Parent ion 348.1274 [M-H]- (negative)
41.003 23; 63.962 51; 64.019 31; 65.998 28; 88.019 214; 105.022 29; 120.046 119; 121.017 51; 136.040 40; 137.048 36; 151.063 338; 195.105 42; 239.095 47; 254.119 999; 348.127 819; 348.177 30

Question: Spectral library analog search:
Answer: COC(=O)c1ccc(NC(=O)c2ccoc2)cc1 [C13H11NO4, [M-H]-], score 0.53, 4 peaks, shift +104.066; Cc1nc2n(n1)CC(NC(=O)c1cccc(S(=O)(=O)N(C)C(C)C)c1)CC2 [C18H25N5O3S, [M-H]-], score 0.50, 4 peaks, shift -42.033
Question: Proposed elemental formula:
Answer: C18H23NO4S
Question: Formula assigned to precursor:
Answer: C18H22NO4S-
Question: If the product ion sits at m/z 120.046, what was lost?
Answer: C11H16O3S
Question: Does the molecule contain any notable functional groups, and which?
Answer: methoxy; aniline nitrogen; sulfonamide; benzene ring
Question: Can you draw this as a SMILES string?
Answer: c1(OC)cc(NS(=O)(=O)c2c(C)c(C)cc(C)c2C)cc(OC)c1
Question: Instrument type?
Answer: Orbitrap ID-X, MSn scans merged into one pseudo-MS2
Question: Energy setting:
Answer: NCE 20/40/45/60 merged
